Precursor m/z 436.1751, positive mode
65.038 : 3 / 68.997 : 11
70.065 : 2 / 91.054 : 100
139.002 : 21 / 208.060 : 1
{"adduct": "[M+H]+", "neutral_mass": "435.1682", "candidate_formulas": "C25H25NO6 (-0.8 ppm), C15H26ClF4N5O3 (+4.1 ppm), C11H31ClN9O3PS (-4.2 ppm), C13H28F3N7O2S2 (-4.5 ppm); 83 CHNOPSFCl formulas within 5 ppm", "formula": "C25H25NO6", "precursor_ion": "C25H26NO6+", "fragments": "139.002 C6H3O4+; 91.054 C7H7+", "smiles": "COc1ccc(C2CCCN2C(=O)c2cc(=O)c(OCc3ccccc3)co2)c(OC)c1", "instrument": "Orbitrap ID-X", "collision_energy": "60% (normalized)"}
